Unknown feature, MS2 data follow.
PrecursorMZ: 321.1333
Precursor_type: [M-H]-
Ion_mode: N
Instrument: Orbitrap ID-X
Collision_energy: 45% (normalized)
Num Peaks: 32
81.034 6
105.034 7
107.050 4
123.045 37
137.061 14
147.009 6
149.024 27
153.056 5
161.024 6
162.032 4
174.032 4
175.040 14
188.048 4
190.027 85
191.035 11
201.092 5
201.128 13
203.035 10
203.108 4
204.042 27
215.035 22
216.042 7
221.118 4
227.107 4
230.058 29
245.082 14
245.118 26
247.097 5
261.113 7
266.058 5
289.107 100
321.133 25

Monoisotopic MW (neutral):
322.1416
Neutral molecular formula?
C17H22O6
Rings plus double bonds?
7
What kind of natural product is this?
Polyketides; Macrolides
Groups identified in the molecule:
lactone; ketone; phenol; methoxy; benzene ring
What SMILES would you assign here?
COC1CCCC(C)OC(=O)Cc2cc(O)cc(O)c2C(=O)C1
Give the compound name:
11-beta-methoxycurvularin
Natural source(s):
Aspergillus terreus
